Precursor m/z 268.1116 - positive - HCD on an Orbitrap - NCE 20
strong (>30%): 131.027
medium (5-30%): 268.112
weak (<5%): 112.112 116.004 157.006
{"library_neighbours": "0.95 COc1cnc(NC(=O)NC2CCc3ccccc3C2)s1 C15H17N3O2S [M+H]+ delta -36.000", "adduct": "[M+H]+", "neutral_mass": "267.1041", "candidate_formulas": "C12H17N3O2S (+0.7 ppm), C20H13N (-1.8 ppm), C7H12F3N7O (-4.6 ppm), C9H15F2N3O4 (+4.7 ppm); 10 CHNOPSFCl formulas within 5 ppm", "formula": "C12H17N3O2S", "fragments": "157.006 C5H5N2O2S+; 131.027 C4H7N2OS+; 112.112 C7H14N+", "groups": "methoxy, urea, thiazole", "smiles": "C(=O)(NCC1CC=CCC1)Nc1ncc(OC)s1"}
